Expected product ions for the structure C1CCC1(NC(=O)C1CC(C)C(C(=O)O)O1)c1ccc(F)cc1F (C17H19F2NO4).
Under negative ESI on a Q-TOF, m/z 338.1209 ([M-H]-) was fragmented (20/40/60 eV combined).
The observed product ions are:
93.0149(2) 111.0259(2) 113.0221(3) 134.0414(5) 135.0254(11) 136.0207(2) 152.0518(2) 154.0519(30) 162.0367(7) 163.0564(6) 176.0519(2) 226.0875(3) 246.0939(6) 290.0846(6) 310.0910(10) 318.1154(10) 338.1219(100)
Ion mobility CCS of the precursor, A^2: 175.8
